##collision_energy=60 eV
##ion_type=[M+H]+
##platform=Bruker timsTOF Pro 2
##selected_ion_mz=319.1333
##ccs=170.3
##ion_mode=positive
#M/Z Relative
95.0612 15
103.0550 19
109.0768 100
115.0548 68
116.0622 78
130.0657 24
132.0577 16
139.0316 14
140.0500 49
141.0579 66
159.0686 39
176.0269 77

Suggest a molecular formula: C16H19ClN4O
Enter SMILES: Cn1nccc1CCNC(=O)N1CCc2cc(Cl)ccc2C1
Identity: 6-chloro-N-[2-(1-methyl-1H-pyrazol-5-yl)ethyl]-1,2,3,4-tetrahydroisoquinoline-2-carboxamide
